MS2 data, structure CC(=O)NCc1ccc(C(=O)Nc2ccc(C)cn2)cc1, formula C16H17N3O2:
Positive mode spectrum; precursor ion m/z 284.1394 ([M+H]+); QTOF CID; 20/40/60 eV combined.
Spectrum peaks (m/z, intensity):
77.039 124
79.054 152
89.039 368
92.049 284
105.034 92
106.065 374
110.060 62
116.050 111
134.060 300
148.076 72
176.071 743
197.108 53
225.102 78
266.129 674
284.140 999
